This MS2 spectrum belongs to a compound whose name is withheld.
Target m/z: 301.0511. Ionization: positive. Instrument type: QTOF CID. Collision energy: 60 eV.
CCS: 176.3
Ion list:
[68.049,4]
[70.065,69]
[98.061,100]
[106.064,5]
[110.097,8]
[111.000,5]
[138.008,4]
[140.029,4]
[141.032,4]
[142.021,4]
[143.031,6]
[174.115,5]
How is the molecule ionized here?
[M+H]+
Formula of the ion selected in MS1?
C13H15Cl2N2O2+
Assignment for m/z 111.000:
C6H4Cl+
The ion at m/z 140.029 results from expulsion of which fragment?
C6H8ClNO2
Anyone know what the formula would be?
C13H14Cl2N2O2
Which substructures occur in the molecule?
amide, lactam, benzene ring, aryl chloride
Annotation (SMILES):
Cc1c(Cl)cc(NC(=O)C2CCCC(=O)N2)cc1Cl
Library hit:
N-(3,5-dichloro-4-methylphenyl)-6-oxopiperidine-2-carboxamide
